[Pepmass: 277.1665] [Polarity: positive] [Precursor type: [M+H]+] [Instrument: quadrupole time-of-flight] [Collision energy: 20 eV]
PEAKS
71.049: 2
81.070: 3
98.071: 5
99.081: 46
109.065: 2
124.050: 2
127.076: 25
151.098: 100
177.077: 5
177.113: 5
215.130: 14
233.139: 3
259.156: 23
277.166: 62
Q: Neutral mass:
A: 276.1586
Q: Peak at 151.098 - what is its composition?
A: C7H11N4+
Q: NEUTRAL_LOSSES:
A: H2O (water) to 259.156
Q: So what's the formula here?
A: C14H20N4O2
Q: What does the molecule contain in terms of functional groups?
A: amide; nitrile; pyrazole
Q: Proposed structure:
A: Cc1cc(NC(=O)C2CCCOC2C)nn1CCC#N
